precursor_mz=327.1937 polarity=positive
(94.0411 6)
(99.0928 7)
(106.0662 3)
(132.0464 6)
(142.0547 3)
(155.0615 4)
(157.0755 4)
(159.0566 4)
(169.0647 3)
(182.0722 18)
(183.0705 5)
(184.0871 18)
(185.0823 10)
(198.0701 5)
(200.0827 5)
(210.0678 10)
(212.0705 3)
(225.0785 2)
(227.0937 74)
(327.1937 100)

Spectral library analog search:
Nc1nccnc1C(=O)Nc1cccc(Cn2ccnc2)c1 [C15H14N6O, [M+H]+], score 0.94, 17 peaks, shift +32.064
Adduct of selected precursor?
[M+H]+
What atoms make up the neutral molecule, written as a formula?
C17H22N6O
Which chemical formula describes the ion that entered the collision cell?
C17H23N6O+
Propose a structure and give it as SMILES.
CN1CCN(Cc2cccc(NC(=O)c3nccnc3N)c2)CC1
Structure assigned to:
3-amino-N-{3-[(4-methylpiperazin-1-yl)methyl]phenyl}pyrazine-2-carboxamide
Instrument:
Bruker timsTOF Pro 2
Energy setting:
stepped 20/40/60 eV
CCS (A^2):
184.1
